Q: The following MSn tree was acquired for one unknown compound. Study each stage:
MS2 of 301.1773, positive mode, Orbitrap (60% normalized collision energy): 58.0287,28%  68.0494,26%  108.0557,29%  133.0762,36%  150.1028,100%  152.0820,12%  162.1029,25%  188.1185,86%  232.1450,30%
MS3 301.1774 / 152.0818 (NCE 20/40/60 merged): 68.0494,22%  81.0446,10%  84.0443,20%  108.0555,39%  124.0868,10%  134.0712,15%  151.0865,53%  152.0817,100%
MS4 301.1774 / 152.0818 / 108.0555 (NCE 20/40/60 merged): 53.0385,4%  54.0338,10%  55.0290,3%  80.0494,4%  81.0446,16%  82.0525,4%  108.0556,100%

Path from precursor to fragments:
C15H21N6O+, minus C8H11N3 gives C7H10N3O+, minus C2H4O gives C5H6N3+
- How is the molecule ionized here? [M+H]+
- Which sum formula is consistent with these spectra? C15H20N6O
- Annotated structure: Cc1cc(NCC2CCC(c3ncn[nH]3)O2)nc(C2CC2)n1
